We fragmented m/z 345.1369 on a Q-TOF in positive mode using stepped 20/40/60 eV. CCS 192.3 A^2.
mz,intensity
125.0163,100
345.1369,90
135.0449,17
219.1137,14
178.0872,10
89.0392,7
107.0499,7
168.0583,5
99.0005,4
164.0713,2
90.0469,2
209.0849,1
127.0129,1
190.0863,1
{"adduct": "[M+H]+", "formula": "C19H21ClN2O2", "groups": "carboxylic acid; tertiary amine; benzene ring; piperazine; aryl chloride", "smiles": "O=C(O)c1ccc(CN2CCN(Cc3ccc(Cl)cc3)CC2)cc1"}
